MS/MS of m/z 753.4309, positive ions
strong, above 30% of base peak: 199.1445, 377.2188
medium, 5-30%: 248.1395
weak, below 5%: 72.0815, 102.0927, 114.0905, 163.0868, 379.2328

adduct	[2M+H]+
formula	C19H28N4O4
fragments	377.2188 C19H29N4O4+, 248.1395 C13H18N3O2+, 199.1445 C10H19N2O2+, 163.0868 C9H11N2O+, 114.0905 C6H12NO+
smiles	CCN(CC(=O)Nc1ccc(NC(C)=O)cc1)CC(=O)N1CCOC(C)C1
instrument	Bruker timsTOF Pro 2
collision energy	stepped 20/40/60 eV
ccs	274.9
